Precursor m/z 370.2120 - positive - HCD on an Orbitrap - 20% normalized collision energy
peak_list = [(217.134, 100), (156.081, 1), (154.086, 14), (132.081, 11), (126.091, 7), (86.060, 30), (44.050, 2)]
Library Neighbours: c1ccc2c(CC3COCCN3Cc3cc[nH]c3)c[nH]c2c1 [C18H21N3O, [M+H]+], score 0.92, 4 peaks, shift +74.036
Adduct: [M+H]+
Formula: C21H27N3O3
Smiles: CC(NC(=O)C1CCC1)C(=O)N1CCOCC1Cc1c[nH]c2ccccc12
